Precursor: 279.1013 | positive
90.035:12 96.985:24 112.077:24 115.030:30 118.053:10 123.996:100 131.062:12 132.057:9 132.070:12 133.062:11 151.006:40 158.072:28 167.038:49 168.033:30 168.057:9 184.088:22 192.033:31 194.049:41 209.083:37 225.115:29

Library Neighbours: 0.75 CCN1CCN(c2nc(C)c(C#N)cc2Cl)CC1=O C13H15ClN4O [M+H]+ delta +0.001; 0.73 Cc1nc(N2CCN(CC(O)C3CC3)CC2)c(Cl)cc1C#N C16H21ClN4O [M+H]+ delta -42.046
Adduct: [M+H]+
Formula: C13H15ClN4O
Smiles: Cc1nc(N2CCC(=O)N(C)CC2)c(Cl)cc1C#N
Name: 5-chloro-2-methyl-6-(4-methyl-5-oxo-1,4-diazepan-1-yl)pyridine-3-carbonitrile
Instrument: Bruker timsTOF Pro 2
Collision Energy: 60 eV
Ccs: 159.4
